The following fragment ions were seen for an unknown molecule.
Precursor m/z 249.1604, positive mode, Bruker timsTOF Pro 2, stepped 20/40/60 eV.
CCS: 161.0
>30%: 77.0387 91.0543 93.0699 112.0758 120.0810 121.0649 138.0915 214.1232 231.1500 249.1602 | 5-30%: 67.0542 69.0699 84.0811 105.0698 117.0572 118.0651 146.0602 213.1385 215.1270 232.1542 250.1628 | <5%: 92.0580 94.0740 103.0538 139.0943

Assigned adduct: [M+H]+. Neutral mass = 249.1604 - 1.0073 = 248.1531 Da.
Candidate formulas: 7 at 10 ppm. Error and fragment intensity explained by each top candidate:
C7H20N8S -0.2 ppm, 15%
C11H21FN2O3 -2.0 ppm, 18%
C14H20N2O2 +2.6 ppm, 77%
C9H21ClN6 +6.0 ppm, 13%
C7H17FN8O +8.8 ppm, 58%
Of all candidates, C14H20N2O2 explains the product ions best (+2.6 ppm, RDBE 6).
So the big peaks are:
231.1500 C14H19N2O+, loss of water (H2O)
214.1232 C14H16NO+, loss of H5NO
138.0915 C8H12NO+, loss of C6H9NO
121.0649 C8H9O+, loss of C6H12N2O
120.0810 C8H10N+, loss of C6H11NO2
112.0758 C6H10NO+, loss of C8H11NO
93.0699 C7H9+, loss of C7H12N2O2
91.0543 C7H7+, loss of C7H14N2O2; benzyl/tropylium
77.0387 C6H5+, loss of C8H16N2O2; phenyl
Matched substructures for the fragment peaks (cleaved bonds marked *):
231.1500 *Cc1ccccc1CNC(=O)C1CCC(N)C1
214.1232 *Cc1ccccc1CNC(=O)C1CCC(*)C1
138.0915 *NCc1ccccc1CO
121.0649 *Cc1ccccc1CO
Verdict: NC1CCC(C(=O)NCc2ccccc2CO)C1 (formula C14H20N2O2).
